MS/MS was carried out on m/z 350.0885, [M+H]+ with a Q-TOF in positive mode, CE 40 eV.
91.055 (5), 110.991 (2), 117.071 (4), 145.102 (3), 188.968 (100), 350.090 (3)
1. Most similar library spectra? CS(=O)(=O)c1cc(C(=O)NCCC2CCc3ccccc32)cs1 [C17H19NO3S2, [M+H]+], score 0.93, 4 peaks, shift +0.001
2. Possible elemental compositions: C17H19NO3S2 (+1.7 ppm), C9H16Cl2F3N7 (+4.6 ppm), C15H16FN5S2 (-5.4 ppm), C13H19NO8S (-5.5 ppm); 96 CHNOPSFCl formulas within 10 ppm
3. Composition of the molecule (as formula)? C17H19NO3S2
4. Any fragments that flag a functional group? 91.055 = benzyl/tropylium
5. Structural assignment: CS(=O)(=O)c1cc(C(=O)N2CCC(Cc3ccccc3)C2)cs1
